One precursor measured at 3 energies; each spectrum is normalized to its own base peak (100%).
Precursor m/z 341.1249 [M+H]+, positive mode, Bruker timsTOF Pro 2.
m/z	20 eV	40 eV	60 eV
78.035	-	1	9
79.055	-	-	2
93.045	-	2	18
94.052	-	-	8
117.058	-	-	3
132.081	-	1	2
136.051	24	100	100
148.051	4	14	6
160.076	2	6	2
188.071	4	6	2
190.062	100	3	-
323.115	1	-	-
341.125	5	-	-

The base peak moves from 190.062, C9H8N3O2+, at the lowest energy to 136.051, C6H6N3O+, at the highest.
Fragments	190.062 C9H8N3O2+; 148.051 C7H6N3O+; 136.051 C6H6N3O+
Formula	C17H16N4O4
Smiles	O=C(O)Cc1cccc(NC(=O)CCn2nc3ccccn3c2=O)c1
